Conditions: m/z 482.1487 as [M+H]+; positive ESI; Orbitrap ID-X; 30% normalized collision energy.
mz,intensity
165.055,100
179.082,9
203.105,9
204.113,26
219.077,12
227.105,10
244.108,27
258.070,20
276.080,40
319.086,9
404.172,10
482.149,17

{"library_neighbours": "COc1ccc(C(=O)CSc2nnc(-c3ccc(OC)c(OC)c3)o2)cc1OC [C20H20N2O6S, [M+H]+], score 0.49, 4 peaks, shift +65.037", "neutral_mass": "481.1420", "formula": "C23H23N5O5S", "smiles": "COc1ccc(-c2nnc(SCC(=O)Nc3c(C)n(C)n(-c4ccccc4)c3=O)o2)cc1OC"}
